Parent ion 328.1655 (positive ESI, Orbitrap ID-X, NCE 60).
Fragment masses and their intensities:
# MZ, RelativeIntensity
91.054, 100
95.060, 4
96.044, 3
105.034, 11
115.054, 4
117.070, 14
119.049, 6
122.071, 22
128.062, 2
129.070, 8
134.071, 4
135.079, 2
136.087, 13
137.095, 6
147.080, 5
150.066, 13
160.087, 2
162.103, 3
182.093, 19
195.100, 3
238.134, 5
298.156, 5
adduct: [M+H]+
formula: C18H21N3O3
smiles: COC(=O)C1CCc2nnc(C3OCCC3c3ccccc3)n2C1
